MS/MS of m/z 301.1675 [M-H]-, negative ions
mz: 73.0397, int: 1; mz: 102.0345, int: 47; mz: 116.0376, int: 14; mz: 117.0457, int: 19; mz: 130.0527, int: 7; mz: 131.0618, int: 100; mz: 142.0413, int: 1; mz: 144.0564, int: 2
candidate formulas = C16H22N4O2 (+1.7 ppm), C16H30OS2 (+3.2 ppm), C13H26ClF3N2 (+3.7 ppm), C13H26N4O2S (-9.5 ppm); 16 CHNOPSFCl formulas within 10 ppm
formula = C16H22N4O2
groups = amide, benzene ring, imidazole
smiles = CC(=O)NC(C(=O)NCc1nc2ccccc2n1C)C(C)C
name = 2-acetamido-3-methyl-N-[(1-methyl-1H-1,3-benzodiazol-2-yl)methyl]butanamide
instrument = Bruker timsTOF Pro 2
collision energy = 60 eV
ccs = 176.6
